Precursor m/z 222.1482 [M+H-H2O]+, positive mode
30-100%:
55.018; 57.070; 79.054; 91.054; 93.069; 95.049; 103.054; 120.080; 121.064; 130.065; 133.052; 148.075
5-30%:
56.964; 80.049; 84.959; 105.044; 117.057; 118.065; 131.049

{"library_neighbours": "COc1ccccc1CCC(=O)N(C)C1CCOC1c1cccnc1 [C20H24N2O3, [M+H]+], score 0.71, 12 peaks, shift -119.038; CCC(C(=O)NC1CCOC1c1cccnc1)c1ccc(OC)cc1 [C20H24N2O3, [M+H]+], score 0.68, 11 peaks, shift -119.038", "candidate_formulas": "C8H22ClN5O (+0.8 ppm), C13H21NO3 (-2.7 ppm), C6H18FN7O2 (+3.7 ppm); 5 CHNOPSFCl formulas within 5 ppm", "formula": "C13H21NO3", "groups": "phenol; alcohol; secondary amine; benzene ring", "smiles": "CC(C)(C)NCC(O)c1ccc(O)c(CO)c1", "name": "Salbutamol", "instrument": "Orbitrap ID-X", "collision_energy": "NCE 60"}
